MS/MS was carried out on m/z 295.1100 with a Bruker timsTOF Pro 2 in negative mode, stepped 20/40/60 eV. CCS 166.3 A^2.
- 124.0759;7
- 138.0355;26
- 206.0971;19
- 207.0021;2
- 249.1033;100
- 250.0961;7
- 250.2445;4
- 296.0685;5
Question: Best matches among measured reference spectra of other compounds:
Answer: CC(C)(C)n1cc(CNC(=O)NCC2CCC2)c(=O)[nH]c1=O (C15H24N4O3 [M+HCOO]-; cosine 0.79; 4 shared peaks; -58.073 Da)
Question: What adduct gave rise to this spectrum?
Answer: [M+HCOO]-
Question: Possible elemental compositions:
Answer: C13H15FN2O2 (+0.2 ppm), C8H16ClFN6 (+3.6 ppm), C6H12F2N8O (+6.3 ppm), C11H14F4N2 (+9.9 ppm); 14 CHNOPSFCl formulas within 10 ppm
Question: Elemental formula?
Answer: C13H15FN2O2
Question: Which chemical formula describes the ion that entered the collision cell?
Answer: C14H16FN2O4-
Question: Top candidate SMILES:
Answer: CC1CN(C(=O)c2ccc(F)cc2)CC1C(N)=O
